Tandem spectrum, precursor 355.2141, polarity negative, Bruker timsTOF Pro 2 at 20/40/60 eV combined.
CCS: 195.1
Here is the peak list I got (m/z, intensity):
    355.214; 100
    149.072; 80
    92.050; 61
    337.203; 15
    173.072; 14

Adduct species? [M-H]-. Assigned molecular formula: C20H28N4O2. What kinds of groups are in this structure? amide, benzene ring, pyrazole. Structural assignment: CNC(=O)c1ccccc1NC(=O)CCc1c(C)nn(CC(C)C)c1C.
